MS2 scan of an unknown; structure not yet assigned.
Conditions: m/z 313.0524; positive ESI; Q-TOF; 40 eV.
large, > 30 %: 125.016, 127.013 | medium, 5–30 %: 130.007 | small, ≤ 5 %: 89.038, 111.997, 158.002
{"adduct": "[M+H]+", "formula": "C12H13ClN4O2S", "smiles": "CN(Cc1ccc(Cl)cc1)C(=O)CSc1n[nH]c(=O)[nH]1"}
